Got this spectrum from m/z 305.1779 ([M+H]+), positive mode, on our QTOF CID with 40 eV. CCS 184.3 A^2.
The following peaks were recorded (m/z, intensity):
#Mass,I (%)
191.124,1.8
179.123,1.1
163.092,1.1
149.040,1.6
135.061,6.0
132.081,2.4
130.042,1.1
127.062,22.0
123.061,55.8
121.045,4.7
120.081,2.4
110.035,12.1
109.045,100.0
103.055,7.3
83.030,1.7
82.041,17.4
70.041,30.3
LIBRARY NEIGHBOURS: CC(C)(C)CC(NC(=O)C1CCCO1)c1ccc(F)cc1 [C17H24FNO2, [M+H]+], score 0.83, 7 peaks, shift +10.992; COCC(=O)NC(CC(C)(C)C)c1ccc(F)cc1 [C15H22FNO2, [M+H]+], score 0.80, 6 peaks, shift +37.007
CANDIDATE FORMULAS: C16H21FN4O (+2.2 ppm), C14H26FN2O2P (-3.2 ppm), C15H25FO5 (+6.6 ppm), C9H18F2N10 (+7.3 ppm); 17 CHNOPSFCl formulas within 10 ppm
FORMULA: C16H21FN4O
DIAGNOSTIC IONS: 109.045 = fluorobenzyl
SMILES: CC(C)(C)CC(NC(=O)Cn1ccnn1)c1ccc(F)cc1
